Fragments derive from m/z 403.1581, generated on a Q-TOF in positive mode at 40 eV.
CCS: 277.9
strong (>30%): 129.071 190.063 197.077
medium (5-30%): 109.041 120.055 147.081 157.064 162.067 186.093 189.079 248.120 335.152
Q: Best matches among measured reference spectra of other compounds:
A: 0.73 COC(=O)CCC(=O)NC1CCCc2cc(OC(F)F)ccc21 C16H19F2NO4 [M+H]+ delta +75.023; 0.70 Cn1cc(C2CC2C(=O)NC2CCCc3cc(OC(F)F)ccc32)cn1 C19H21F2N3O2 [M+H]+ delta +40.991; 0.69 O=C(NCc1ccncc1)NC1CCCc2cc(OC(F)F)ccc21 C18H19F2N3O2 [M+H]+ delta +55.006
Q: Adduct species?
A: [M+H]+
Q: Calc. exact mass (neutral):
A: 402.1503
Q: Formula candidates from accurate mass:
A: C13H25F6N2O3P (+0.3 ppm), C20H20F2N4O3 (+1.2 ppm), C14H31ClN4O3S2 (-4.4 ppm); 137 CHNOPSFCl formulas within 10 ppm
Q: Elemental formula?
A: C20H20F2N4O3
Q: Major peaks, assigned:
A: 197.077 C11H11F2O+, 157.064 C11H9O+, 147.081 C10H11O+, 120.055 C6H6N3+
Q: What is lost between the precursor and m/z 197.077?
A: C9H10N4O2
Q: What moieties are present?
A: amide; benzene ring; pyrazole
Q: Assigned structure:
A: Cc1oc(-c2cnn(C)c2)nc1C(=O)NC1CCCc2cc(OC(F)F)ccc21
